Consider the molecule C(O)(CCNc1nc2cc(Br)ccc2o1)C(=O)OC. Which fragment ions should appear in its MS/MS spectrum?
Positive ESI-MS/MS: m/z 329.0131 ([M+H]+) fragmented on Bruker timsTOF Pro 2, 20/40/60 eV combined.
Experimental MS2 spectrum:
117.0552 24 C5H9O3+
134.0479 12 C7H6N2O+
146.0480 8 C8H6N2O+
212.9666 34 C7H6BrN2O+
224.9665 69 C8H6BrN2O+
268.9925 32 C10H10BrN2O2+
296.9873 13 C11H10BrN2O3+
329.0140 100 C12H14BrN2O4+
CCS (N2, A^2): 163.8
